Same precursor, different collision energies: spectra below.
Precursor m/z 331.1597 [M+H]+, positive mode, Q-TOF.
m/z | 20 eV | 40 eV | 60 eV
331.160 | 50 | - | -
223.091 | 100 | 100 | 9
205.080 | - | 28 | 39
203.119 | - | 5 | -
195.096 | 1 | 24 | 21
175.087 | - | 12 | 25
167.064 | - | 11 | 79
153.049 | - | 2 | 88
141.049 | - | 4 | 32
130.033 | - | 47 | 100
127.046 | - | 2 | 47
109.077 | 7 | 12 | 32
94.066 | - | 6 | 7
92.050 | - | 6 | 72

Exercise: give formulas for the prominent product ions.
223.091 C11H15N2OS+; 205.080 C11H13N2S+; 195.096 C10H15N2S+; 175.087 C10H11N2O+; 167.064 C8H11N2S+; 153.049 C7H9N2S+; 141.049 C6H9N2S+; 109.077 C6H9N2+
What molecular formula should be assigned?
C17H22N4OS
Suggested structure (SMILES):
Cc1cccnc1NC(=O)C1CCCN(c2nc(C)c(C)s2)C1
Best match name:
1-(4,5-dimethyl-1,3-thiazol-2-yl)-N-(3-methylpyridin-2-yl)piperidine-3-carboxamide
